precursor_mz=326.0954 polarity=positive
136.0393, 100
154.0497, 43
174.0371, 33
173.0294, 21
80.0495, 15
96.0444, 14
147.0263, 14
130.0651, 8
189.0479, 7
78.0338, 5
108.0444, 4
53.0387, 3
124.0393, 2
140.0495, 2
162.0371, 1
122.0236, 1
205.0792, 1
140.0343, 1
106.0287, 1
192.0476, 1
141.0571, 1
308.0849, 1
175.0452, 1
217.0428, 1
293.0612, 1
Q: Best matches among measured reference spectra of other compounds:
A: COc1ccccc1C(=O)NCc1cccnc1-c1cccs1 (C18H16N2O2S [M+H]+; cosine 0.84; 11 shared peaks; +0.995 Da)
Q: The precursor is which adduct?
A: [M+H]+
Q: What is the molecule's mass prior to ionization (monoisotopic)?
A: 325.0885
Q: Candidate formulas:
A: C16H17ClFNO3 (+0.1 ppm), C15H17FNO4P (+0.6 ppm), C17H15N3O2S (-1.2 ppm), C14H13F2N3O4 (+2.2 ppm), C11H20ClF4NOS (-2.8 ppm); 34 CHNOPSFCl formulas within 5 ppm
Q: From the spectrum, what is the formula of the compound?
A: C17H15N3O2S
Q: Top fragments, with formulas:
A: 174.0371 C10H8NS+; 173.0294 C10H7NS+; 136.0393 C7H6NO2+
Q: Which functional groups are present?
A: amide, methoxy, pyridine, thiophene
Q: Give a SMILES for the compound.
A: COc1ncccc1C(=O)NCc1cncc(-c2ccsc2)c1
Q: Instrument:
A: Orbitrap ID-X
Q: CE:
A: NCE 60%
